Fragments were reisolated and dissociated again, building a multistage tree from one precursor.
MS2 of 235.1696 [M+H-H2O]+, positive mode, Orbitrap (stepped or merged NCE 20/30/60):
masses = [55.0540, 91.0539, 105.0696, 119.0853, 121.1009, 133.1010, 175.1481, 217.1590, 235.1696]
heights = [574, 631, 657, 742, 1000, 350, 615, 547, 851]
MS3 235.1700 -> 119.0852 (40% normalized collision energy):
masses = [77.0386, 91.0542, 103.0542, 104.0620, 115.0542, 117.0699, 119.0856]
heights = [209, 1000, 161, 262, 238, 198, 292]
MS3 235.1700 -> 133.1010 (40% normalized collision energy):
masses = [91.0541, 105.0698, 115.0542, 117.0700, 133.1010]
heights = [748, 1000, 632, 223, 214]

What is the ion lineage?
C15H23O2+ -(C6H12O2)-> C9H11+
C15H23O2+ -(C5H10O2)-> C10H13+
FORMULA	C15H24O3
CLASS	Fatty Acyls / Fatty acids and conjugates
SMILES	C=C(C=CC(CCC(=O)O)C(C)C)CCC(C)=O
